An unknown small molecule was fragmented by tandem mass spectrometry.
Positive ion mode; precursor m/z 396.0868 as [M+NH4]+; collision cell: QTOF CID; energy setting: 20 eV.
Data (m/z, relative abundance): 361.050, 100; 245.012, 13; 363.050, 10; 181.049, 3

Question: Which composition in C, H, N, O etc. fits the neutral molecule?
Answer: C16H14N2O7S
Question: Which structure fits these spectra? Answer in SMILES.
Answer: COc1cc(S(=O)(=O)Nc2cc(C#N)ccc2O)cc(C(=O)O)c1OC
Question: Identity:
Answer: 5-[(5-cyano-2-hydroxyphenyl)sulfamoyl]-2,3-dimethoxybenzoic acid
